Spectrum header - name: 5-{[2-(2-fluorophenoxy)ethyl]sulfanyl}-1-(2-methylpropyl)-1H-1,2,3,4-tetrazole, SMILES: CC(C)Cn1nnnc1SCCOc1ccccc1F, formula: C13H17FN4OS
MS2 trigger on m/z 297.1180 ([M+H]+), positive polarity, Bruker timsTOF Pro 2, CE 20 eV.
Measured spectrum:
297.118	1.000
129.024	0.904
198.039	0.545
139.056	0.478
241.056	0.437
86.006	0.225
254.101	0.178
125.083	0.145
142.997	0.096
185.086	0.066
171.028	0.054
131.020	0.047
115.033	0.031
200.034	0.029
